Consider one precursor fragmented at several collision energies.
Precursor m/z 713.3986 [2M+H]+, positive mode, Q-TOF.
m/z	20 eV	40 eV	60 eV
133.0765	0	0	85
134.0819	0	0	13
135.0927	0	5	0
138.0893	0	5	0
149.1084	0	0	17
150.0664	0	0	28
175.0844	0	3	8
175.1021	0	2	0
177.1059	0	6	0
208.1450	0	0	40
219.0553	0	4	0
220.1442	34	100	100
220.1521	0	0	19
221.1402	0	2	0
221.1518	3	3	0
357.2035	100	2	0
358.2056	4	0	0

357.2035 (C18H25N6O2+) is most intense at low collision energy but is overtaken by 220.1442 (C12H18N3O+) at high collision energy.
MS2 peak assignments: 357.2035 C18H25N6O2+, 220.1442 C12H18N3O+, 208.1450 C11H18N3O+, 150.0664 C7H8N3O+, 149.1084 C9H13N2+, 133.0765 C8H9N2+. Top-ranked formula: C18H24N6O2. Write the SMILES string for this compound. c1(C2C(CNC(=O)c3ccc(C)nn3)CCC(=O)N2CC)cnn(C)c1. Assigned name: N-{[(2S,3R)-1-ethyl-2-(1-methyl-1H-pyrazol-4-yl)-6-oxopiperidin-3-yl]methyl}-6-methylpyridazine-3-carboxamide.
